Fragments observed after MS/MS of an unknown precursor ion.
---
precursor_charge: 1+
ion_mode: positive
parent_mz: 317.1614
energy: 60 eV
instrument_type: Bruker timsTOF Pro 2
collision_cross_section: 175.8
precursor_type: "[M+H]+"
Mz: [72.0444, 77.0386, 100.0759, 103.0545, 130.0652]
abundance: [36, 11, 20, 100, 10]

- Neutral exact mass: 316.1535
- Ion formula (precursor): C16H21N4O3+
- What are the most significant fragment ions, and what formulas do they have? 130.0652 C9H8N+; 100.0759 C5H10NO+; 77.0386 C6H5+; 72.0444 C3H6NO+
- Formula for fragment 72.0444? C3H6NO+
- Name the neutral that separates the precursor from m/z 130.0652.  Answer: C7H13N3O3
- Fingerprint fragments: 77.0386 = phenyl
- Molecular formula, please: C16H20N4O3
- Double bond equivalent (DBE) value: 9
- Substructures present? amide; urea; benzene ring
- Proposed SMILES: CN(C)C(=O)CCNC(=O)NCc1coc(-c2ccccc2)n1
